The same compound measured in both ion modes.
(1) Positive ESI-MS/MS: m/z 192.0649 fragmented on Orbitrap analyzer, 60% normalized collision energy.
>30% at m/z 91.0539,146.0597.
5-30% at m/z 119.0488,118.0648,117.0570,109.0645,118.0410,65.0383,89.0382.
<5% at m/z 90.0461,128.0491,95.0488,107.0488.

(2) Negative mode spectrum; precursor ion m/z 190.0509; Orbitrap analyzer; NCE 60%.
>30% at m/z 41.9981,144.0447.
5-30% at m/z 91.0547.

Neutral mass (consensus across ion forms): 191.0576 from 192.0649 as [M+H]+; 191.0582 from 190.0509 as [M-H]-
{"formula": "C10H9NO3", "fragments": "from the [M+H]+ precursor, 146.0597 C9H8NO+, 119.0488 C8H7O+, 118.0648 C8H8N+, 117.0570 C8H7N+, 91.0539 C7H7+", "smiles": "O=C(O)CN1Cc2ccccc2C1=O"}
